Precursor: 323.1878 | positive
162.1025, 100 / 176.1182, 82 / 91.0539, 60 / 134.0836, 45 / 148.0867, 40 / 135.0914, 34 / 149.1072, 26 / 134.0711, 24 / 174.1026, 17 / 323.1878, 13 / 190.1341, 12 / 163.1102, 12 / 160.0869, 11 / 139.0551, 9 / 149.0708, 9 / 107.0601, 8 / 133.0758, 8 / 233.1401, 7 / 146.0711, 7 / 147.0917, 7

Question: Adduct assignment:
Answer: [M+H]+
Question: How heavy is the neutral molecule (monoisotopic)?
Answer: 322.1794
Question: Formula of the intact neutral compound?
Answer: C19H22N4O
Question: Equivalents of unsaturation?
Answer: 11
Question: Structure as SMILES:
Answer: O=C1CN(c2ncnc3c2CCCC3)CCN1Cc1ccccc1
Question: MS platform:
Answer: Orbitrap ID-X
Question: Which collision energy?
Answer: NCE 75%
